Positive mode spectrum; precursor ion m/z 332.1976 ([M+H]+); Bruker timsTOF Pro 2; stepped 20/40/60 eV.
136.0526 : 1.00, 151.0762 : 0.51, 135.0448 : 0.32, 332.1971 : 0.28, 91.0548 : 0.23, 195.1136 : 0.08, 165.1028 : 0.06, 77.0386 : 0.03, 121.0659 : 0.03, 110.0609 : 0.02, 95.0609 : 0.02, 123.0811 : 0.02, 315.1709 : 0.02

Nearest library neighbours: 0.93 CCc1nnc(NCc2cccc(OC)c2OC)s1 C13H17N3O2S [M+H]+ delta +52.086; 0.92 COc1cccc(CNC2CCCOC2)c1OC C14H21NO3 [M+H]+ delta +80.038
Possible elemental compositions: C10H27ClFN7O2 (+1.3 ppm), C18H25N3O3 (+2.2 ppm), C16H27F2N3S (+2.9 ppm), C23H25NO (-9.9 ppm); 24 CHNOPSFCl formulas within 10 ppm
Elemental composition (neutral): C18H25N3O3
Precursor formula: C18H26N3O3+
Fragment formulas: 165.1028 C9H13N2O+, 151.0762 C9H11O2+, 136.0526 C6H6N3O+, 135.0448 C8H7O2+, 91.0548 C7H7+
Identify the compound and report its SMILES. COc1cccc(CNC2CCCOC2c2cnn(C)c2)c1OC
